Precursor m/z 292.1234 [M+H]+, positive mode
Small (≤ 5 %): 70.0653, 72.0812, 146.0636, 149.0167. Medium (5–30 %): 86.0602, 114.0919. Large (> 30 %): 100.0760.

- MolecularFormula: C13H17N5OS
- What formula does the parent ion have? C13H18N5OS+
- Key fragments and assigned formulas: 146.0636 C6H12NOS+, 114.0919 C6H12NO+, 100.0760 C5H10NO+, 86.0602 C4H8NO+, 70.0653 C4H8N+
- Structure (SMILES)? c1ccc(-n2nnnc2SCCN2CCOCC2)cc1
- Which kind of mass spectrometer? Bruker timsTOF Pro 2
- Energy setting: 40 eV
- CCS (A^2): 164.9
